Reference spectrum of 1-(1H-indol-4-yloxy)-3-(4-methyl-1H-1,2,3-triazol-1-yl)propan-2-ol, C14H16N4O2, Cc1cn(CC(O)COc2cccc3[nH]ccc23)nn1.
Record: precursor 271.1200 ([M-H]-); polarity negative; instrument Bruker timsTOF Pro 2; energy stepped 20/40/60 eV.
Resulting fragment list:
82.0409 3
104.0515 6
107.0593 2
131.0373 88
132.0449 100
144.0449 9
146.0601 13
174.0545 7
188.0711 4
271.1204 40
CCS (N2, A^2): 157.2
